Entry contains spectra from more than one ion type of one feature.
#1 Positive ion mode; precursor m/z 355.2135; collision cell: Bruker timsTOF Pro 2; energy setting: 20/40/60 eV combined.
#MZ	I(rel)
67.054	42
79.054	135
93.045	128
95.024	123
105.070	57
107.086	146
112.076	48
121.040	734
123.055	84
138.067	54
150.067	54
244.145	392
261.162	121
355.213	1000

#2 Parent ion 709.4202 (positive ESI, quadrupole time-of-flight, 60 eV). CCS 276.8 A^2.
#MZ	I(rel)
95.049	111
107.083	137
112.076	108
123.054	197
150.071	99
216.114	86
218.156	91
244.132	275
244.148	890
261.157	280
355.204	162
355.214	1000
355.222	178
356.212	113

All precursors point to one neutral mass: 354.2062 from 355.2135 as [M+H]+, 354.2065 from 709.4202 as [2M+H]+.
What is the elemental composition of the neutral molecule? C20H26N4O2
Fragment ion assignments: from the [2M+H]+ precursor, 355.214 C20H27N4O2+, 218.156 C14H20NO+, 123.054 C6H7N2O+, 112.076 C6H10NO+, 95.049 C6H7O+
Compound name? N-[2-(1-ethenyl-1H-pyrazole-5-carbonyl)-2-azabicyclo[3.3.1]nonan-8-yl]bicyclo[1.1.1]pentane-1-carboxamide
Give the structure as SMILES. C=Cn1nccc1C(=O)N1CCC2CCC(NC(=O)C34CC(C3)C4)C1C2
